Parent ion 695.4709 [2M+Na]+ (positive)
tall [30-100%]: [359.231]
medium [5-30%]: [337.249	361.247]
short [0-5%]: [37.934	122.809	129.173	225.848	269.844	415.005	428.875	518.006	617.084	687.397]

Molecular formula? C19H32N2O3. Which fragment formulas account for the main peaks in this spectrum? 359.231 C19H32N2NaO3+. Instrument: Bruker timsTOF Pro 2. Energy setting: 60 eV. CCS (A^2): 268.8.
